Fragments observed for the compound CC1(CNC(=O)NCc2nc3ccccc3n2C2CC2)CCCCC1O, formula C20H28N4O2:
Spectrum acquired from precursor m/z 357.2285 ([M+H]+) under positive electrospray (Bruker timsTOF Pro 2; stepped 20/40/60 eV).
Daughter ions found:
214.099/100 C12H12N3O+
171.093/56 C11H11N2+
357.229/27 C20H29N4O2+
188.119/12 C11H14N3+
156.069/11 C10H8N2+
169.077/7 C11H9N2+
144.139/5 C8H18NO+
131.062/4 C8H7N2+
Ion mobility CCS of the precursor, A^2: 192.0
